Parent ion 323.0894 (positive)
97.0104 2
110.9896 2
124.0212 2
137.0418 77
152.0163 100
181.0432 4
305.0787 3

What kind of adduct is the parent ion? [M+H]+. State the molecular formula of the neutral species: C15H18N2O2S2. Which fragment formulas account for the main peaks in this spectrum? 181.0432 C8H9N2OS+, 152.0163 C7H6NOS+, 137.0418 C8H9S+. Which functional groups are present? amide, alcohol, thioether, pyridine, thiophene. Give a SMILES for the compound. c1cnc(SC)c(C(=O)NCC(C)(O)Cc2ccsc2)c1. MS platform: Orbitrap ID-X. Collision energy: NCE 30.
